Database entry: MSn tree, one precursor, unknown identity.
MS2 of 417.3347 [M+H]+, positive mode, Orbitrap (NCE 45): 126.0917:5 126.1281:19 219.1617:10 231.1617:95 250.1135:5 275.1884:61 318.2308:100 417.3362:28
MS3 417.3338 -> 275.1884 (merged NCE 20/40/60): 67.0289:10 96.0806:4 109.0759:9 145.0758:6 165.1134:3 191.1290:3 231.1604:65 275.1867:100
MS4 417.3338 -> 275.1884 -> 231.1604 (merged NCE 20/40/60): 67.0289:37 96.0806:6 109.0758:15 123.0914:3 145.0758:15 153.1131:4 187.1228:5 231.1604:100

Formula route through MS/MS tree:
C23H41N6O+ -(C8H18N2)-> C15H23N4O+ -(C2H4O)-> C13H19N4+
formula: C23H40N6O
smiles: CCCNc1cc(N2CCCC(CCC(=O)NCCN3CCCCCC3)C2)ncn1
name: N-[2-(AZEPAN-1-YL)ETHYL]-3-{1-[6-(PROPYLAMINO)PYRIMIDIN-4-YL]PIPERIDIN-3-YL}PROPANAMIDE
